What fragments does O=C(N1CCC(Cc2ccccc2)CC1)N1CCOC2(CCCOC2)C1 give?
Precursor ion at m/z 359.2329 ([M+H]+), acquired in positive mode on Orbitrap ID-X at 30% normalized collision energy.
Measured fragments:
  MZ: 91.0542 ab: 18
  MZ: 97.0647 ab: 29
  MZ: 117.0698 ab: 7
  MZ: 140.1070 ab: 12
  MZ: 159.1168 ab: 5
  MZ: 202.1225 ab: 100
  MZ: 246.1489 ab: 6
  MZ: 359.2324 ab: 10
